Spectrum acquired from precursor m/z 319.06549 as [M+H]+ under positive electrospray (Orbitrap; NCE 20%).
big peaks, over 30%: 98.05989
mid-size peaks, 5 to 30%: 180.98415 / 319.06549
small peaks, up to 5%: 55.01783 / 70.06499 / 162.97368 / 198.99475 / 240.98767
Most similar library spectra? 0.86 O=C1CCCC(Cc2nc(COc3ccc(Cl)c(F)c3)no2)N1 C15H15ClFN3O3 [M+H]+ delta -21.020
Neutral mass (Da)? 318.0583
Neutral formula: C13H13ClF2N2O3
Main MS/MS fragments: 98.05989 C5H8NO+
Which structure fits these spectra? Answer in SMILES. O=C1CCCC(C(=O)Nc2ccc(Cl)cc2OC(F)F)N1
